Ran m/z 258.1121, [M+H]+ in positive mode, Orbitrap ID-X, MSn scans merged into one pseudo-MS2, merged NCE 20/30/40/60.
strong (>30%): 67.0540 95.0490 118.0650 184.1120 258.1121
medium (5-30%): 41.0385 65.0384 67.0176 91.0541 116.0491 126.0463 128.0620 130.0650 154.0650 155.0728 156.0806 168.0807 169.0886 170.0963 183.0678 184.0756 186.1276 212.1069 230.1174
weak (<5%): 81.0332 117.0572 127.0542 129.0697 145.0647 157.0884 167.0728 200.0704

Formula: C15H15NO3. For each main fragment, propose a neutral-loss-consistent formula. 230.1174 C14H16NO2+; 186.1276 C13H16N+; 184.1120 C13H14N+; 154.0650 C11H8N+; 118.0650 C8H8N+; 95.0490 C6H7O+; 91.0541 C7H7+; 67.0540 C5H7+. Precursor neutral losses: CO (carbon monoxide) to 230.1174. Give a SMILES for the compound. O=C(O)C1CN(C(=O)C2CC23CC3)c2ccccc21.
